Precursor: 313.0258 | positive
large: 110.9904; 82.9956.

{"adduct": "[M+H]+", "neutral_mass": "312.0180", "formula": "C13H7F3N2O2S", "smiles": "c1(-c2nc(-c3cc(OC(F)F)ccc3F)no2)ccsc1", "instrument": "Bruker timsTOF Pro 2", "collision_energy": "60 eV", "ccs": "163.1"}
